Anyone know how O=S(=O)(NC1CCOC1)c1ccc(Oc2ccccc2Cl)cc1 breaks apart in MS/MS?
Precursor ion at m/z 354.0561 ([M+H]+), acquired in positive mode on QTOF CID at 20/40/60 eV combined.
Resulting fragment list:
-----
- 139.055 | 0.328 C11H7+
- 140.062 | 0.181 C11H8+
- 149.016 | 0.184
- 168.057 | 1.000
- 175.031 | 0.392 C11H8Cl+
- 219.021 | 0.253
- 231.032 | 0.215
- 266.989 | 0.926 C12H8ClO3S+
-----
